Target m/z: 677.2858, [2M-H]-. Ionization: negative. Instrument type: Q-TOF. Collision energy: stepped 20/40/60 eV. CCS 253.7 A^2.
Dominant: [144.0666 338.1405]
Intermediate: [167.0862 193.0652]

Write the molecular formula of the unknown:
C20H21NO4
Assign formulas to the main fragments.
338.1405 C20H20NO4-; 193.0652 C14H9O-; 167.0862 C13H11-; 144.0666 C6H10NO3-
Best-matching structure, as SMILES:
O=C(O)CC1CN(C(=O)Cc2ccc(-c3ccccc3)cc2)CCO1
